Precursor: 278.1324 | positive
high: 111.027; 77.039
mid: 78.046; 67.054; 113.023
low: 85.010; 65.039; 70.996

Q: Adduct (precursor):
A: [M+H]+
Q: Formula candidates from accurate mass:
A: C8H18F3N3O4 (+0.7 ppm), C14H19N3OS (+0.9 ppm), C12H21FNO3P (+2.9 ppm), C12H24NO2PS (-5.1 ppm), C19H16FN (-5.6 ppm); 20 CHNOPSFCl formulas within 10 ppm
Q: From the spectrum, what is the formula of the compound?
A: C14H19N3OS
Q: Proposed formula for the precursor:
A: C14H20N3OS+
Q: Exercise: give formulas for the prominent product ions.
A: 111.027 C6H7S+, 78.046 C6H6+, 77.039 C6H5+
Q: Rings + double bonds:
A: 7
Q: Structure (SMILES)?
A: s1c(C)ccc1CN1CCC(c2nc(C)no2)CC1
Q: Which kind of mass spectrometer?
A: Bruker timsTOF Pro 2
Q: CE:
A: 60 eV
Q: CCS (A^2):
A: 162.3
